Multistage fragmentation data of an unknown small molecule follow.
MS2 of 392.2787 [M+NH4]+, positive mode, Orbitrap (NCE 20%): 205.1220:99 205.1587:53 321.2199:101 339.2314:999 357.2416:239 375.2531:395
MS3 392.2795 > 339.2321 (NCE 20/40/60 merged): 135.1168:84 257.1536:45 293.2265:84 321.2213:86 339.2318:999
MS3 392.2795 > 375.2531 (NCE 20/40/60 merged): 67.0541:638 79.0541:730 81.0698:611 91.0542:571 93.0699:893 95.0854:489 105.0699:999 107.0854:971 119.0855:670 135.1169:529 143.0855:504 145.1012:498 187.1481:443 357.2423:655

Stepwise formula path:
C23H38NO4+ -(H7NO2)-> C23H31O2+
C23H38NO4+ -(H3N)-> C23H35O4+
Question: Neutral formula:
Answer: C23H34O4
Question: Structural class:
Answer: Steroids and steroid derivatives / Steroid lactones
Question: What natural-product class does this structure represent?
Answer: Terpenoids / Steroids / Cardenolides
Question: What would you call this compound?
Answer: Uzarigenin
Question: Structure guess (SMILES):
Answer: CC12CCC(O)CC1CCC1C2CCC2(C)C(C3=CC(=O)OC3)CCC12O
Question: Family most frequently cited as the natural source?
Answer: Apocynaceae
